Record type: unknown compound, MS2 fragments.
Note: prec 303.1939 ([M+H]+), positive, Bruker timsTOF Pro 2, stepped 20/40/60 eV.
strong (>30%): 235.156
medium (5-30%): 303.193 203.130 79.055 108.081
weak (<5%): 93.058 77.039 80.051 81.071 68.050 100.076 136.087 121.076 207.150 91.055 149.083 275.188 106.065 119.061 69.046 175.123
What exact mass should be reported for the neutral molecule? 302.1855. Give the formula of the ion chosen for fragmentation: C15H23N6O+. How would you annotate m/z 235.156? C12H19N4O+. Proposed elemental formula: C15H22N6O. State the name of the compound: 1-(cyclopropylmethyl)-4-{[(4R)-2-(1H-imidazol-2-yl)-4-methoxypyrrolidin-1-yl]methyl}-1H-1,2,3-triazole. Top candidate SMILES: COC1CC(c2ncc[nH]2)N(Cc2cn(CC3CC3)nn2)C1.
